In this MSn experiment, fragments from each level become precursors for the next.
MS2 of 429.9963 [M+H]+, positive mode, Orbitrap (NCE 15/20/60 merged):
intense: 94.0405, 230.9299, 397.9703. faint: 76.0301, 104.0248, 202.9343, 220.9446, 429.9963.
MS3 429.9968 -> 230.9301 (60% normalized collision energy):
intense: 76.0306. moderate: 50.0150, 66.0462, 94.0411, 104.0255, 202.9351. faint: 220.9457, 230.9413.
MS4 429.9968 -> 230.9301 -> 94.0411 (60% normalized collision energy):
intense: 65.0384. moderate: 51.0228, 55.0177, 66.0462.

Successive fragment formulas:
C16H17INO3S+ -(C9H13NO2S)-> C7H4IO+
{"formula": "C16H16INO3S", "name": "methyl 2-[(2-iodobenzoyl)amino]-5-isopropyl-3-thiophenecarboxylate", "smiles": "O=C(OC)c1cc(C(C)C)sc1NC(=O)c1ccccc1I"}
